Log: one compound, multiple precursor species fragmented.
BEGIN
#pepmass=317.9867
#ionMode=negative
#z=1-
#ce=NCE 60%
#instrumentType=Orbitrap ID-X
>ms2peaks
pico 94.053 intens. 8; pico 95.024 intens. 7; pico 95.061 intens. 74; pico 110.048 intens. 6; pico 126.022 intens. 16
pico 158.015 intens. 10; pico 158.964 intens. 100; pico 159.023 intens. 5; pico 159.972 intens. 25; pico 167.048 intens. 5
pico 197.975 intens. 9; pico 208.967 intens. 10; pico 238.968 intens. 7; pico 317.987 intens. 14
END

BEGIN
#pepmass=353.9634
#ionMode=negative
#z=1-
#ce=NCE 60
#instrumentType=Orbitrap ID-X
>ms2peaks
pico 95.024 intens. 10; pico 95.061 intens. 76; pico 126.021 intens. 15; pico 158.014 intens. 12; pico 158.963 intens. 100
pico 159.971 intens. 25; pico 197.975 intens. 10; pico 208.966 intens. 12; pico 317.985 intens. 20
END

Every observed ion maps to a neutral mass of 318.9940 from 317.9867 as [M-H]-; 318.9940 from 353.9634 as [M+Cl]-.
Chemical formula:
C11H11Cl2N3O2S
Main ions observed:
from the [M+Cl]- precursor, 317.985 C11H10Cl2N3O2S-; 158.963 C6H3Cl2N-; 95.061 C5H7N2-
Structure, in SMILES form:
Cc1nn(C)cc1S(=O)(=O)Nc1ccc(Cl)c(Cl)c1
Compound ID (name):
N-(3,4-dichlorophenyl)-1,3-dimethyl-1H-pyrazole-4-sulfonamide
